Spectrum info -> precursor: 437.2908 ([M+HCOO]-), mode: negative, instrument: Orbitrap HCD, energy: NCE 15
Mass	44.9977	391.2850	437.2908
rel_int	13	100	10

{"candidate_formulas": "C24H40O4 (-0.2 ppm), C19H41ClN4O2 (+2.0 ppm), C25H36N4 (-3.6 ppm), C17H37FN6O3 (+3.8 ppm); 10 CHNOPSFCl formulas within 5 ppm", "formula": "C24H40O4", "precursor_ion": "C25H41O6-", "neutral_losses": "CH2O2 (formic acid from the adduct) to 391.2850", "np_class": "Terpenoids; Steroids", "smiles": "CC(CCC(=O)O)C1CCC2C3C(O)CC4CC(O)CCC4(C)C3CCC12C", "reported_from": "Homo sapiens"}
